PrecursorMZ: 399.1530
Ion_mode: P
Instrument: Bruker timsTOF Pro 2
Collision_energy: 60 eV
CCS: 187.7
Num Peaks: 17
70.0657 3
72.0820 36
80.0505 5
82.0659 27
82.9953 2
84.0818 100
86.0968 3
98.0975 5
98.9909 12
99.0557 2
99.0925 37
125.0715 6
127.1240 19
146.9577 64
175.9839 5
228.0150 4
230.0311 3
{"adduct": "[M+H]+", "neutral_mass": "398.1446", "precursor_ion": "C17H27N4O3S2+", "fragments": "146.9577 C4H3O2S2+; 127.1240 C7H15N2+; 125.0715 C6H9N2O+; 99.0925 C5H11N2+; 98.0975 C6H12N+; 84.0818 C5H10N+; 82.0659 C5H8N+; 72.0820 C4H10N+", "diagnostic_ions": "84.0818 = tetrahydropyridinium (piperidine type); 70.0657 = pyrrolinium (proline/pyrrolidine immonium)", "formula": "C17H26N4O3S2", "rdbe": "7", "groups": "tertiary amine; sulfonamide; urea; piperidine; pyrrolidine; thiophene", "smiles": "O=C(NCC1CCN(S(=O)(=O)c2cccs2)C1)N1CCN2CCC1CC2"}
